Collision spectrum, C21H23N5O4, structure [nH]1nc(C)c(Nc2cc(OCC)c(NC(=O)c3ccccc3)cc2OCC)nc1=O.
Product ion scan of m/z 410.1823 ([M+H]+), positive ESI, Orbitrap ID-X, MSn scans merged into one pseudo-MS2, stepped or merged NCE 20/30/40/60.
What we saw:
strong (>30%): 77.0385 105.0333 51.0229 95.0490
medium (5-30%): 410.1824 105.0444 53.0385 83.0236
weak (<5%): 100.0502 50.0151 382.1508
